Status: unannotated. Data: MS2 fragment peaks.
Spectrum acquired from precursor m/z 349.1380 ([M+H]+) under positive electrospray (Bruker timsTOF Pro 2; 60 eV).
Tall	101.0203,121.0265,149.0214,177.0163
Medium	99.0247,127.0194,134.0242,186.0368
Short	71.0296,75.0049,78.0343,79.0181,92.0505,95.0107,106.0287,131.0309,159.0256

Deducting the [M+H]+ adduct from the precursor gives 349.1380 - 1.0073 = 348.1307 Da.
formula_candidates=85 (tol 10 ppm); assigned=C15H19F3N2O4; error=+3.0 ppm; rdbe=6
Peak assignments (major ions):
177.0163 C7H4F3O2+, loss of C8H16N2O2
159.0256 C7H5F2O2+, loss of C8H15FN2O2
149.0214 C6H4F3O+, loss of C9H16N2O3
134.0242 C7H4NO2+, loss of C8H16F3NO2
121.0265 C5H4F3+, loss of C10H16N2O4
Conclusion: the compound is Cc1cc(C(=O)N2CCCC(OC(=O)N(C)C)C2)c(C(F)(F)F)o1, formula C15H19F3N2O4.
